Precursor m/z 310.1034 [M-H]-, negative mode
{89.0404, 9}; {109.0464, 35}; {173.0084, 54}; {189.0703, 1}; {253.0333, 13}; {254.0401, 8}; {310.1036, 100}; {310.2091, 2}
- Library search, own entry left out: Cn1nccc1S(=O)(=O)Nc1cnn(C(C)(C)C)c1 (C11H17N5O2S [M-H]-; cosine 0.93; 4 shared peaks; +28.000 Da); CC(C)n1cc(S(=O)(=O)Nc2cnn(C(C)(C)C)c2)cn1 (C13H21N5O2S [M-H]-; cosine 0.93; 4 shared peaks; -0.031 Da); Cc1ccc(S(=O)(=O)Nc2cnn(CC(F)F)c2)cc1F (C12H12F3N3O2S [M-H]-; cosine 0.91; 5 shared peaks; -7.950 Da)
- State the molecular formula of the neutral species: C14H18FN3O2S
- What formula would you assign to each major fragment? 253.0333 C10H8FN3O2S-, 173.0084 C7H6FO2S-, 109.0464 C7H6F-
- For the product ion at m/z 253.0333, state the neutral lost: C4H9
- What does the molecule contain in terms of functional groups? sulfonamide; benzene ring; pyrazole; aryl fluoride
- Propose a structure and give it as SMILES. Cc1c(F)cccc1S(=O)(=O)Nc1cnn(C(C)(C)C)c1
- Instrument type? Bruker timsTOF Pro 2
- Collision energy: 20/40/60 eV combined
- CCS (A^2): 171.2
